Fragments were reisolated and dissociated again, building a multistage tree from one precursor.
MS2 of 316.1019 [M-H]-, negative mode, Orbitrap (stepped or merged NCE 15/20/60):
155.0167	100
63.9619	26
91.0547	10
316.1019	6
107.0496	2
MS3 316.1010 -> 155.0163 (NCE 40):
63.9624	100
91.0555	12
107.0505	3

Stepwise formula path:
C17H18NO3S- -(C10H11NO)-> C7H7O2S-
formula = C17H19NO3S
smiles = Cc1ccc(S(=O)(=O)CCCC(=O)Nc2ccccc2)cc1
name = N-phenyl-4-tosylbutanamide
